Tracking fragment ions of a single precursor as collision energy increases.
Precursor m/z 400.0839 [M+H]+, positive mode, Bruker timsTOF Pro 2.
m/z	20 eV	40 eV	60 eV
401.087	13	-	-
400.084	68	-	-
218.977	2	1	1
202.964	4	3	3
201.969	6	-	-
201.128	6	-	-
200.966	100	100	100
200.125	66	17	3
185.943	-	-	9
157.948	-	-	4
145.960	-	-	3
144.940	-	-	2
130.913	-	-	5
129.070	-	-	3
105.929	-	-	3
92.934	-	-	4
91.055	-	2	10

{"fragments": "200.966 C6H6BrN2O+, 200.125 C11H16F2N+", "formula": "C17H20BrF2N3O", "smiles": "CCc1n[nH]c(C(=O)N(C)C(CCc2ccccc2)C(F)F)c1Br", "name": "4-bromo-N-(1,1-difluoro-4-phenylbutan-2-yl)-3-ethyl-N-methyl-1H-pyrazole-5-carboxamide"}
